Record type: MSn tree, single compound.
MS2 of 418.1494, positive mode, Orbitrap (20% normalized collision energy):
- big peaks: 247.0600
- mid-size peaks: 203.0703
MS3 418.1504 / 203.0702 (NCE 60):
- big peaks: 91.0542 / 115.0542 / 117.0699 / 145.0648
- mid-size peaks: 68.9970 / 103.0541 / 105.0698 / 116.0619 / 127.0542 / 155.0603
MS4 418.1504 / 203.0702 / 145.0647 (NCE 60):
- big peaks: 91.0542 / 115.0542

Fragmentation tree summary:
C21H24NO8+, minus C9H13NO5 gives C12H11O3+, minus C2H2O2 gives C10H9O+
What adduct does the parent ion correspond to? [M+NH4]+. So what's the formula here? C21H20O8. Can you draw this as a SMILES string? COc1cc(C2c3cc4c(c(O)c3CC3COC(=O)C32)OCO4)cc(OC)c1O. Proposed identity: 4-hydroxy-9-(4-hydroxy-3,5-dimethoxy-phenyl)-5a,6,8a,9-tetrahydro-5H-isobenzofuro[6,5-f][1,3]benzodioxol-8-one.
